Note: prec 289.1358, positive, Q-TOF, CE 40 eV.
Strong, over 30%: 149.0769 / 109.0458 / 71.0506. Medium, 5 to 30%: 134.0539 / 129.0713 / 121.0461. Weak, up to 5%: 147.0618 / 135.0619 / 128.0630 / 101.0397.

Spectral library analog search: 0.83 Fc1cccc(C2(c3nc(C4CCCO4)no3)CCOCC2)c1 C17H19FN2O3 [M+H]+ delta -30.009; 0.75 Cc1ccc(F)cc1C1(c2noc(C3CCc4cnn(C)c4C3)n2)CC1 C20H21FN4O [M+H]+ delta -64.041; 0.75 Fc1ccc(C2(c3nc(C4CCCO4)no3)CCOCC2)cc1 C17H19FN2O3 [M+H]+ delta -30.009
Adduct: [M+H]+
State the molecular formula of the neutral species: C16H17FN2O2
Peak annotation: 149.0769 C10H10F+; 109.0458 C7H6F+; 71.0506 C4H7O+
Motif-indicating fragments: 109.0458 = fluorobenzyl
What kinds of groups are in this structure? benzene ring; aryl fluoride
Canonical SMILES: Fc1cccc(C2(c3nc(C4CCCO4)no3)CCC2)c1
